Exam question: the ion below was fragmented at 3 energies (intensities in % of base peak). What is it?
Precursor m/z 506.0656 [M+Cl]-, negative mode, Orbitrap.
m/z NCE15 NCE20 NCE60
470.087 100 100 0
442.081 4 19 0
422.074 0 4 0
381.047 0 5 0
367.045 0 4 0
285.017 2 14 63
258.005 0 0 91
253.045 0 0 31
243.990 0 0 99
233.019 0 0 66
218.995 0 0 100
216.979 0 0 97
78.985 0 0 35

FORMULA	C17H19F2N7O3S2
NAME	NVP-QAV-572
SMILES	c1(NC(=O)NCCc2nnn(CCF)n2)nc(C)c(-c2ccc(S(C)(=O)=O)c(F)c2)s1
